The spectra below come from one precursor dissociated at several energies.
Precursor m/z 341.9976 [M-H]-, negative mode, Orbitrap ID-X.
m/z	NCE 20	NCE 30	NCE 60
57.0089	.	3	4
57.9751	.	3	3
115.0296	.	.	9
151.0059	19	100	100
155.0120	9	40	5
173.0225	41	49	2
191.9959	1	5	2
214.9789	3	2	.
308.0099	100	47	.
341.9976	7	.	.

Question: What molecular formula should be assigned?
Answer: C12H11Cl2N5OS
Question: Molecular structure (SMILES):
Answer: n1c(C(=O)NNC(=S)Nc2cccc(Cl)c2)c(Cl)cn1C
